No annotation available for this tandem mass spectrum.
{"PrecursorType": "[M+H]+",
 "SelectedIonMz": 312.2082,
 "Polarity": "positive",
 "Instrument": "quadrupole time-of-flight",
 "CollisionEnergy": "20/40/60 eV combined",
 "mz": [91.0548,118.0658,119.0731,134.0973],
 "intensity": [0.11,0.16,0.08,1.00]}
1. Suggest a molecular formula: C19H25N3O
2. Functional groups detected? amide, tertiary amine, aniline nitrogen, benzene ring
3. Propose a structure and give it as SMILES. c1ccc(CN(C)Cc2ccc(C(=O)NC)cc2)c(N(C)C)c1
